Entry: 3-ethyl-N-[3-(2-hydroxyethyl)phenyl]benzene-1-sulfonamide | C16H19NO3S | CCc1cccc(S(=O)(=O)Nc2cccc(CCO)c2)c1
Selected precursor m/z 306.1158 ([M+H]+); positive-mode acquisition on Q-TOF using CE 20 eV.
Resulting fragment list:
94.0656 [35] 116.0283 [77] 119.0729 [230] 137.0838 [999] 182.0274 [22] 194.0967 [25] 223.1358 [114] 288.1053 [533]
